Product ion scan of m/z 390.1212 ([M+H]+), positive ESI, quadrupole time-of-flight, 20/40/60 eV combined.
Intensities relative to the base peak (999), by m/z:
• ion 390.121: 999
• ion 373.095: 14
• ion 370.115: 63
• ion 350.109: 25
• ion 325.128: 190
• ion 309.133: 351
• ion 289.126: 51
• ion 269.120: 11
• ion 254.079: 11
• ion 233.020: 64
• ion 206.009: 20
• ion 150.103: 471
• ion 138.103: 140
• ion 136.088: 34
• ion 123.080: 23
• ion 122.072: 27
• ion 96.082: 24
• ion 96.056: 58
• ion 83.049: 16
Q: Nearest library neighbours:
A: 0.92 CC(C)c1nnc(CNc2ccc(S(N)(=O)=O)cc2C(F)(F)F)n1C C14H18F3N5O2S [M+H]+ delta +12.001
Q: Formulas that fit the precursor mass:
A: C15H18F3N5O2S (+1.5 ppm), C14H20ClF4N3O3 (+2.5 ppm), C14H23Cl2F6N (+7.1 ppm); 136 CHNOPSFCl formulas within 10 ppm
Q: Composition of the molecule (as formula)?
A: C15H18F3N5O2S
Q: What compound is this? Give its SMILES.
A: NS(=O)(=O)c1ccc(NCc2nnc3n2CCCCC3)c(C(F)(F)F)c1
